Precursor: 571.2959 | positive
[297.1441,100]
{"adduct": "[2M+Na]+", "formula": "C13H18N6O", "instrument": "Bruker timsTOF Pro 2", "collision_energy": "60 eV", "ccs": "228.8"}
